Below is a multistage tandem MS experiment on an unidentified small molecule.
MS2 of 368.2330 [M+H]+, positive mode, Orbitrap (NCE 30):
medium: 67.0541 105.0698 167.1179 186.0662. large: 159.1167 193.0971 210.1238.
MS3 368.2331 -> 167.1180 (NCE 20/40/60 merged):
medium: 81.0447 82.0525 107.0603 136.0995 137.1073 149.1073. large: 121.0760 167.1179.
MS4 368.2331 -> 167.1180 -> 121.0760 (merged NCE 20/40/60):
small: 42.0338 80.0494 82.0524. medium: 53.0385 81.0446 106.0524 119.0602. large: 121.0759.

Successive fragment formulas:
C22H30N3O2+ -(C13H15NO)-> C9H15N2O+ -(C2H6O)-> C7H9N2+
Molecular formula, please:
C22H29N3O2
Annotated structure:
CCn1ccnc1C1OCCC1C(=O)NC1(c2cccc(C)c2)CCCC1
Name:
(2R,3R)-2-(1-ethyl-1H-imidazol-2-yl)-N-[1-(3-methylphenyl)cyclopentyl]oxolane-3-carboxamide
